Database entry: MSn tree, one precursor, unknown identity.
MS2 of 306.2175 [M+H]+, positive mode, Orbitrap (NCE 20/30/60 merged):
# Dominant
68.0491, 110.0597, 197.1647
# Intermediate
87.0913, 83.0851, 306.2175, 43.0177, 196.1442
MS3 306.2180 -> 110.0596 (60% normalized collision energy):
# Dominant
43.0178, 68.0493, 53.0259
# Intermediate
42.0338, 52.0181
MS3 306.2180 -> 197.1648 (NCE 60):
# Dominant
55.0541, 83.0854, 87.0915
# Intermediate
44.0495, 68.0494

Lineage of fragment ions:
C17H28N3O2+ -(C11H20N2O)-> C6H8NO+
C17H28N3O2+ -(C6H7NO)-> C11H21N2O+
- Which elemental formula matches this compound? C17H27N3O2
- Molecular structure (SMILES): Cc1noc(C)c1CN1CCN(C(=O)C2CCCCC2)CC1
